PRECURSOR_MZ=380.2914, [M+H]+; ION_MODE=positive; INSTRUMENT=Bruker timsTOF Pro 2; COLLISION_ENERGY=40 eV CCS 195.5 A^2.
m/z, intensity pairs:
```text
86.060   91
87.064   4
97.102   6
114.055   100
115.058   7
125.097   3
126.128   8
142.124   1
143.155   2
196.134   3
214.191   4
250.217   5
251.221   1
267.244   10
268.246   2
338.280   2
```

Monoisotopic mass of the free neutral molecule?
379.2835
The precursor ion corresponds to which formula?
C21H38N3O3+
Product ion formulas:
267.244 C16H31N2O+, 250.217 C16H28NO+, 214.191 C11H24N3O+, 126.128 C8H16N+, 114.055 C5H8NO2+, 97.102 C7H13+, 86.060 C4H8NO+
What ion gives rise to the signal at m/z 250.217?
C16H28NO+
Interpret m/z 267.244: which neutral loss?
C5H7NO2
Elemental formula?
C21H37N3O3
Rings/DBs:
5
Which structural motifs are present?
amide
Candidate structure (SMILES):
CC(=O)N(C)CC(=O)NCC1CCC(CNC(=O)C2CCC(C)CC2)CC1
